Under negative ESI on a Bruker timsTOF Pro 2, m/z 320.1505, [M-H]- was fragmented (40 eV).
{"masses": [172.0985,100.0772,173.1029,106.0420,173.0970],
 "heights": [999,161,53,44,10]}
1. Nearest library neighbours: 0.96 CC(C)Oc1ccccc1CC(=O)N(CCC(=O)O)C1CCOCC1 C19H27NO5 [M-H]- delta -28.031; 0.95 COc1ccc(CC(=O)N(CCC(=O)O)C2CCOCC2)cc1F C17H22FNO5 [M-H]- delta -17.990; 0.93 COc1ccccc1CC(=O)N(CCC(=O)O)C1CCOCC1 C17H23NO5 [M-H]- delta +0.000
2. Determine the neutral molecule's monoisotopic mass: 321.1576
3. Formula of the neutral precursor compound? C17H23NO5
4. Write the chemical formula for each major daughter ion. 172.0985 C8H14NO3-, 106.0420 C7H6O-, 100.0772 C5H10NO-
5. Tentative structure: COc1ccc(CC(=O)N(CCC(=O)O)C2CCOCC2)cc1
